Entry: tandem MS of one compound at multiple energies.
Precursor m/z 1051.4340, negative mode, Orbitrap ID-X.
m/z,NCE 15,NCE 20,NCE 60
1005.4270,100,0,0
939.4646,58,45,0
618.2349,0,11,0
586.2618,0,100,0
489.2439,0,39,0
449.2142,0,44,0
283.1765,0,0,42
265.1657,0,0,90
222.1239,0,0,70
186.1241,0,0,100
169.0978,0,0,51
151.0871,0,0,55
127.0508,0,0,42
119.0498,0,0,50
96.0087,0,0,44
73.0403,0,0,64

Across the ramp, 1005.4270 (C43H65N12O12S2-) is the base peak at the low end and 186.1241 (C8H16N3O2-) at the high end.
Adduct: [M+HCOO]-
Peak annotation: 1005.4270 C43H65N12O12S2-, 222.1239 C11H16N3O2-, 186.1241 C8H16N3O2-, 169.0978 C8H13N2O2-, 151.0871 C8H11N2O-, 73.0403 C2H5N2O-
Neutral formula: C43H66N12O12S2
Biosynthetic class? Amino acids and Peptides / Oligopeptides
Top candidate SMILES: CCC(C)C1NC(=O)C(Cc2ccc(O)cc2)NC(=O)C(N)CSSCC(C(=O)N2CCCC2C(=O)NC(CC(C)C)C(=O)NCC(N)=O)NC(=O)C(CC(N)=O)NC(=O)C(CCC(N)=O)NC1=O
Title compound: oxystin
